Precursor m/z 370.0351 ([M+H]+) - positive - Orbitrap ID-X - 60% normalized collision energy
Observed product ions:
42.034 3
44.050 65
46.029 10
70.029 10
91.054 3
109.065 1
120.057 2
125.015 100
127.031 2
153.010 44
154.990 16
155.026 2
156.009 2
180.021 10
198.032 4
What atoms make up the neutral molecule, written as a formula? C15H13Cl2N3O4
Which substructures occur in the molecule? amide; primary amine; nitro; benzene ring; aryl chloride
Molecular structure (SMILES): NCCOc1ccc(Cl)cc1C(=O)Nc1ccc([N+](=O)[O-])cc1Cl
